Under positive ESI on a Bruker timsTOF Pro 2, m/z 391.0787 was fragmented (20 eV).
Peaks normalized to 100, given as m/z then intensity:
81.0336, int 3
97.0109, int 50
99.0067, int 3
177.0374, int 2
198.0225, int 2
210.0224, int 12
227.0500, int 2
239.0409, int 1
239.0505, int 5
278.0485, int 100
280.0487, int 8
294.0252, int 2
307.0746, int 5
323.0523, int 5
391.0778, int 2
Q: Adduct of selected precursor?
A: [M+H]+
Q: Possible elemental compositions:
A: C18H18N2O4S2 (+1.6 ppm), C11H16F2N2O11 (-2.0 ppm), C10H19F4O9P (+2.9 ppm), C10H20ClF5N4S2 (-6.1 ppm), C17H17F3O5S (-8.9 ppm); 213 CHNOPSFCl formulas within 10 ppm
Q: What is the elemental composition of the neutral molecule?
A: C18H18N2O4S2
Q: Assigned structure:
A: Cc1ccc(S(=O)(=O)NCc2ccco2)cc1C(=O)NCc1cccs1
